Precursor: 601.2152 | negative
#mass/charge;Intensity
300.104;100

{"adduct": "[2M-H]-", "formula": "C17H16FNO3", "instrument": "Bruker timsTOF Pro 2", "collision_energy": "20 eV", "ccs": "230.3"}
